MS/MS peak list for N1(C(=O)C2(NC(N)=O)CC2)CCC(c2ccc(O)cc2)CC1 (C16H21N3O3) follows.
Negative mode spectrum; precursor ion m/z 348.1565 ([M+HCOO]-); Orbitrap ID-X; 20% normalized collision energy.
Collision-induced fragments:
44.9977 100
302.1505 67 "C16H20N3O3-"
285.1240 22 "C16H17N2O3-"
41.9981 4 "CNO-"
125.0350 3 "C5H5N2O2-"
